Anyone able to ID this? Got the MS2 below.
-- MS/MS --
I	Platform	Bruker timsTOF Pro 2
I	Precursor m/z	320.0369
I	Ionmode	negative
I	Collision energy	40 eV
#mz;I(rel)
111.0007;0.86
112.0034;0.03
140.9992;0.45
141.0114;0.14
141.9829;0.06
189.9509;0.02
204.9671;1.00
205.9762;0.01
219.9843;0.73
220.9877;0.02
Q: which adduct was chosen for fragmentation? [M-H]-
Which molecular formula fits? C12H16ClNO5S
Groups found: carboxylic acid, methoxy, sulfonamide, benzene ring, aryl chloride
Assigned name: 2-(3-chloro-4-methoxybenzenesulfonamido)pentanoic acid
Propose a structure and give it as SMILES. CCCC(NS(=O)(=O)c1ccc(OC)c(Cl)c1)C(=O)O
